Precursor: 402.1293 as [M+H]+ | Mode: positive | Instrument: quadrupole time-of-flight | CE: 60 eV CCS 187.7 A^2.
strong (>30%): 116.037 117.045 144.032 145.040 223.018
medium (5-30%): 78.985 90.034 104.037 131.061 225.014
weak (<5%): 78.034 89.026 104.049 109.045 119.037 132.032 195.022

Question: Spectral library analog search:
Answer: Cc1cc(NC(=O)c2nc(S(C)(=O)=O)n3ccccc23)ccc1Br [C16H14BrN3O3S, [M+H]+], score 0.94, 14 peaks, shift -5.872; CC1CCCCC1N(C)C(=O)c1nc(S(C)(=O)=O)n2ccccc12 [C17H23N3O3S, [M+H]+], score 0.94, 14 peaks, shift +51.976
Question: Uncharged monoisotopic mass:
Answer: 401.1209
Question: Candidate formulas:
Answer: C19H25ClFNO3S (-1.9 ppm), C20H20FN3O3S (+2.7 ppm), C17H24NO8P (-4.8 ppm), C12H19ClF3N7O3 (+7.5 ppm), C10H21F5N5O4P (-7.7 ppm); 154 CHNOPSFCl formulas within 10 ppm
Question: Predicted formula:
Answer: C20H20FN3O3S
Question: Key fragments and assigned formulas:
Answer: 145.040 C8H5N2O+, 144.032 C8H4N2O+, 117.045 C7H5N2+, 116.037 C7H4N2+, 90.034 C6H4N+, 78.985 CH3O2S+, 78.034 C5H4N+
Question: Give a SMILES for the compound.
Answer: CS(=O)(=O)c1nc(C(=O)N2CCCC2Cc2cccc(F)c2)c2ccccn12
